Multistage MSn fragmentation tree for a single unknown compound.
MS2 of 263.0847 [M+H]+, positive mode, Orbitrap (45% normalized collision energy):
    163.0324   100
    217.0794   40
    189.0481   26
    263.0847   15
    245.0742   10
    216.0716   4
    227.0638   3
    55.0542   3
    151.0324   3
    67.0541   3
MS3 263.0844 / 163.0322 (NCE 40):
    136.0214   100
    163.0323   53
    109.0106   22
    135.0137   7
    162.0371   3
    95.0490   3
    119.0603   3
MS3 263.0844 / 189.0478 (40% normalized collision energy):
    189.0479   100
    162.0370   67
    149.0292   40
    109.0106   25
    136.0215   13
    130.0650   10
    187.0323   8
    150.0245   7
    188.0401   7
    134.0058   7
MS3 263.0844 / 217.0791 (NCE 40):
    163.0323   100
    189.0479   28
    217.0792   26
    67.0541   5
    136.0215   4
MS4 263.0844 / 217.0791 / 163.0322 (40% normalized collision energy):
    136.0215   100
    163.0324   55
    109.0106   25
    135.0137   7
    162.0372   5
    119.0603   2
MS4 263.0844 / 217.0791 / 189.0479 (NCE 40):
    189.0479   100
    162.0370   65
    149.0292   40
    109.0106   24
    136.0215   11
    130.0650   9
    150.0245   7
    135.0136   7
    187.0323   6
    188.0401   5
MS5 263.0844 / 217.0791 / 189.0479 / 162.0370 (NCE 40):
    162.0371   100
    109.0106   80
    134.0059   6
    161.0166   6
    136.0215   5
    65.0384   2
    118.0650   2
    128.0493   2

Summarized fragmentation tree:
C13H15N2O2S+, minus C5H8O2 gives C8H7N2S+
C13H15N2O2S+, minus C3H6O2 gives C10H9N2S+
C13H15N2O2S+, minus CH2O2 gives C12H13N2S+, minus C4H6 gives C8H7N2S+
C13H15N2O2S+, minus CH2O2 gives C12H13N2S+, minus C2H4 gives C10H9N2S+, minus CHN gives C9H8NS+
{"formula": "C13H14N2O2S", "smiles": "O=C(O)C1CCN(c2nc3ccccc3s2)CC1", "name": "1-(1,3-benzothiazol-2-yl)piperidine-4-carboxylic acid"}
